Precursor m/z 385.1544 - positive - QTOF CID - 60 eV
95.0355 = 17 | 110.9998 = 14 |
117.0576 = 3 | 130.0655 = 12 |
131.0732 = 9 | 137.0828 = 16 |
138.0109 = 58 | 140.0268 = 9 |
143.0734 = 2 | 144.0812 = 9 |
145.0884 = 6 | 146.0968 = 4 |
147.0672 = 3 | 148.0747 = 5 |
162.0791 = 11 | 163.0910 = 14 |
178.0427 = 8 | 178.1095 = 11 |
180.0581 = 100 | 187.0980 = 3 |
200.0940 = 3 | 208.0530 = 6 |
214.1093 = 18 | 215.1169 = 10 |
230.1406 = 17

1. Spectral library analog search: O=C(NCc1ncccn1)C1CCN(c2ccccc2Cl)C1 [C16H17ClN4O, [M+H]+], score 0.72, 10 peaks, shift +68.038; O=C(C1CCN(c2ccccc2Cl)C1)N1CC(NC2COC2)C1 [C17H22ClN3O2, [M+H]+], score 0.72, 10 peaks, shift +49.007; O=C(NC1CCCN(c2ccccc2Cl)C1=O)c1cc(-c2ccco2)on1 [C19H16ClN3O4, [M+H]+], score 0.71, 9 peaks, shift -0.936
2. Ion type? [M+H]+
3. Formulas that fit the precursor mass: C19H21ClN6O (+1.5 ppm), C11H24F4N4O4S (+4.4 ppm), C20H16N8O (+6.3 ppm), C13H28N4O5S2 (-7.8 ppm); 116 CHNOPSFCl formulas within 10 ppm
4. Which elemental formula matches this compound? C19H21ClN6O
5. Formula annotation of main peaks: 214.1093 C11H12N5+; 180.0581 C10H11ClN+; 138.0109 C7H5ClN+
6. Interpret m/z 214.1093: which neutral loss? C8H10ClNO
7. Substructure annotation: lactam; benzene ring; pyrimidine; aryl chloride
8. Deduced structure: n1cnc2nc(C(C)C)cc(NC3CCCN(c4ccccc4Cl)C3=O)n12
9. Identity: 1-(2-chlorophenyl)-3-{[5-(propan-2-yl)-[1,2,4]triazolo[1,5-a]pyrimidin-7-yl]amino}piperidin-2-one
